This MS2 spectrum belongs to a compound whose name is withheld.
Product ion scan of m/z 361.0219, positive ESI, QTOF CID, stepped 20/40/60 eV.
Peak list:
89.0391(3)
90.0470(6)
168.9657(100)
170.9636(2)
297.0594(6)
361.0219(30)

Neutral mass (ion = [M+H]+): 361.0219 - 1.0073 = 360.0146 Da.
The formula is C13H17BrN2O3S (+0.8 ppm, RDBE 6).
Taking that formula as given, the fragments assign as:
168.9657 C7H6Br+, loss of C6H12N2O3S
90.0470 C7H6+, loss of C6H12BrN2O3S
Annotation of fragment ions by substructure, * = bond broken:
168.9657 *Cc1ccc(Br)cc1
90.0470 *Cc1ccc(*)cc1
Formula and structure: C13H17BrN2O3S; C(c1ccc(Br)cc1)S(=O)(=O)CC(=O)N1CCC(N)C1
Chiral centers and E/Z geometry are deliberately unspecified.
